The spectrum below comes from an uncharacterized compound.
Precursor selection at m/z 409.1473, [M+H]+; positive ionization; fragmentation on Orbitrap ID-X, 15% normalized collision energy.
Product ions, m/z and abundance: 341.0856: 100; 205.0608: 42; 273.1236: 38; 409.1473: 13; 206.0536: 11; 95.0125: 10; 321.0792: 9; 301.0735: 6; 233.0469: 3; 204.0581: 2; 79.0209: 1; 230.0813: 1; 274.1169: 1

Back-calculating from [M+H]+, 409.1473 - 1.0073 yields a neutral mass of 408.1400 Da.
We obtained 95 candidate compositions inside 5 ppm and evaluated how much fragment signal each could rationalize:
C14H20ClF3N8O -0.1 ppm, 99%
C15H23F6N2O2P -0.3 ppm, 98%
C13H20F3N8O2P +0.3 ppm, 98%
C19H19F3N4O3 -2.2 ppm, 99%
Tie-break: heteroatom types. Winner C19H19F3N4O3 (-2.2 ppm, RDBE 11); runner-up C14H20ClF3N8O needs more element kinds.
Fragment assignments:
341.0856 C14H12F3N4O3+, loss of C5H8
321.0792 C14H11F2N4O3+, loss of C5H9F
301.0735 C14H10FN4O3+, loss of C5H10F2
273.1236 C15H17N2O3+, loss of C4H3F3N2
206.0536 C7H7F3N3O+, loss of C12H13NO2
205.0608 C10H9N2O3+, loss of C9H11F3N2
Candidate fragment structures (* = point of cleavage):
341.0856 *N(CCn1ccc(C(F)(F)F)n1)C(=O)c1cc(-c2ccco2)on1
273.1236 *CCN(C(=O)c1cc(-c2ccco2)on1)C1CCCC1
206.0536 *C(=O)N(*)CCn1ccc(C(F)(F)F)n1
205.0608 *CCN(*)C(=O)c1cc(-c2ccco2)on1
So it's c1(C(F)(F)F)ccn(CCN(C(=O)c2cc(-c3ccco3)on2)C2CCCC2)n1, which fits C19H19F3N4O3.
